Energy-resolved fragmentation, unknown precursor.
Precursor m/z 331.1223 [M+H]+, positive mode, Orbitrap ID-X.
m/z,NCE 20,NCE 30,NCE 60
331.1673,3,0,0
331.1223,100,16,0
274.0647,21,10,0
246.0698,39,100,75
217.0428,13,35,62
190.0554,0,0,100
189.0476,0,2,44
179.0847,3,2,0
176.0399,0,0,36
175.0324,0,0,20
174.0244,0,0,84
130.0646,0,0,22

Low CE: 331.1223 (C16H19N4O2S+) most intense. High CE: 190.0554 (C10H10N2S+) most intense.
Q: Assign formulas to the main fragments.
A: 274.0647 C13H12N3O2S+; 246.0698 C12H12N3OS+; 217.0428 C11H9N2OS+; 190.0554 C10H10N2S+; 189.0476 C10H9N2S+; 176.0399 C9H8N2S+; 175.0324 C9H7N2S+; 174.0244 C9H6N2S+
Q: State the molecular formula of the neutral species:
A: C16H18N4O2S
Q: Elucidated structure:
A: C=CCNC(=O)CNC(=O)c1cccc(-n2ccnc2SC)c1
